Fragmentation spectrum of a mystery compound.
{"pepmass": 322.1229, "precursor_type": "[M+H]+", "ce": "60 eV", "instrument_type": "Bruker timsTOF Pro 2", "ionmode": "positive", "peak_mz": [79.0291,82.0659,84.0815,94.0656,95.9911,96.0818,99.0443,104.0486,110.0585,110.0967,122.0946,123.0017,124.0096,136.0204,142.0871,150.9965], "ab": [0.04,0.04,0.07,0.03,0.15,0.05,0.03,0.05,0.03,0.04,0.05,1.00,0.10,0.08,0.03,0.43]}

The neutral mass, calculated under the [M+H]+ assumption, is 322.1229 - 1.0073 = 321.1156 Da.
Of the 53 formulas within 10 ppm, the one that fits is C15H19N3O3S (+2.8 ppm, RDBE 8).
Subformula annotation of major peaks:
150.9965 C6H3N2OS+, loss of C9H17NO2
124.0096 C5H4N2S+, loss of C10H16NO3
123.0017 C5H3N2S+, loss of C10H17NO3
96.0818 C6H10N+, loss of C9H10N2O3S
84.0815 C5H10N+, loss of C10H10N2O3S; tetrahydropyridinium (piperidine type)
The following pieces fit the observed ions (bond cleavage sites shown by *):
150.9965 *c1nc(-c2cccs2)no1
96.0818 *CN1CCCC(*)C1
84.0815 *C1CCCN(*)C1
The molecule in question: 1-{3-[3-(thiophen-2-yl)-1,2,4-oxadiazol-5-yl]propyl}piperidine-3-carboxylic acid (C15H19N3O3S), SMILES O=C(O)C1CCCN(CCCc2nc(-c3cccs3)no2)C1.
A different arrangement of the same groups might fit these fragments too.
